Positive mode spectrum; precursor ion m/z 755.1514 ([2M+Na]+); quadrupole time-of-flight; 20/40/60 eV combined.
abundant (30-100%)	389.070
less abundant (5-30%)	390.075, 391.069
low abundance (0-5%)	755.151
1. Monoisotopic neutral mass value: 366.0805
2. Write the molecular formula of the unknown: C17H19ClN2O3S
3. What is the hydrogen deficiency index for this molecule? 9
